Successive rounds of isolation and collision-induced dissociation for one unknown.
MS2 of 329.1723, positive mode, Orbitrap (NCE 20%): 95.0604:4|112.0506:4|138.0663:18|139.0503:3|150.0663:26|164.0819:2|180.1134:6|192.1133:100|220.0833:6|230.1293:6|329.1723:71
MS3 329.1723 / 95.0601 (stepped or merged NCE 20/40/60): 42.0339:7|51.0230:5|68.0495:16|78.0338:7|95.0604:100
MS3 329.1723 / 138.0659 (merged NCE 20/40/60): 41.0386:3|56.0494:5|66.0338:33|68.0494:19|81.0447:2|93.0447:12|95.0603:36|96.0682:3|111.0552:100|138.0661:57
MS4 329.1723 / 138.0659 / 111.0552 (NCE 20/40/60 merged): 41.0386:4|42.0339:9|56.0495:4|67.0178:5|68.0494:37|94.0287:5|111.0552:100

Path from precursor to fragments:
C16H21N6O2+, minus C11H14N4O2 gives C5H7N2+
C16H21N6O2+, minus C10H13N3O gives C6H8N3O+, minus CHN gives C5H7N2O+
- So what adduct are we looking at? [M+H]+
- What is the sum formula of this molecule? C16H20N6O2
- Any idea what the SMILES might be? Cc1ccnc(C(=O)N2CCC(C3CC3)C2c2n[nH]c(=O)n2C)n1
